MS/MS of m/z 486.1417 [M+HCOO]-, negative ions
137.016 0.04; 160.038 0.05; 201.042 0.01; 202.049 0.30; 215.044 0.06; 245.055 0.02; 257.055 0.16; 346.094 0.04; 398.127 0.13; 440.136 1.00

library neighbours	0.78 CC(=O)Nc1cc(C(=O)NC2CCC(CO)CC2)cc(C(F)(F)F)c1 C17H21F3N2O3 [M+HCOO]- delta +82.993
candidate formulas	C21H23ClF3N3O2 (+0.9 ppm), C23H23NO8 (+2.6 ppm), C11H24ClF4N9OS (-3.2 ppm), C20H23N7OS2 (+6.7 ppm), C16H21ClF5N7 (-7.3 ppm); 219 CHNOPSFCl formulas within 10 ppm
formula	C21H23ClF3N3O2
fragments	440.136 C21H22ClF3N3O2-; 257.055 C11H8F3N2O2-; 215.044 C9H6F3N2O-; 202.049 C9H7F3NO-; 160.038 C7H5F3N-
groups	amide; tertiary amine; benzene ring; trifluoromethyl; aryl chloride
smiles	CC(=O)Nc1cc(C(=O)NCC(CN(C)C)c2ccc(Cl)cc2)cc(C(F)(F)F)c1
instrument	Bruker timsTOF Pro 2
collision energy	40 eV
ccs	215.3
